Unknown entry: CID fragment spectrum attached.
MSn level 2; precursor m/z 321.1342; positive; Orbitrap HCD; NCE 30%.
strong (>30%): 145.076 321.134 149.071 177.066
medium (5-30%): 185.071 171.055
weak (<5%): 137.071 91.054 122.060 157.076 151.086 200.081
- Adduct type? [M+H]+
- Precursor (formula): C18H17N4O2+
- Assign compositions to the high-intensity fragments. 185.071 C11H9N2O+, 177.066 C9H9N2O2+, 171.055 C10H7N2O+, 149.071 C8H9N2O+, 145.076 C9H9N2+
- Product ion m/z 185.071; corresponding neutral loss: C7H8N2O
- Chemical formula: C18H16N4O2
- RDB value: 13
- Elucidated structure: O=C(Cn1nc(C2CC2)ccc1=O)Nc1cccc2ncccc12
